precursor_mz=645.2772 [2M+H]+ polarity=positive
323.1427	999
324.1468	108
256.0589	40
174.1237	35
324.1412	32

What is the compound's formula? C16H22N2O3S
Which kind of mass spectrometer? Bruker timsTOF Pro 2
CE: 40 eV
CCS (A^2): 242.6
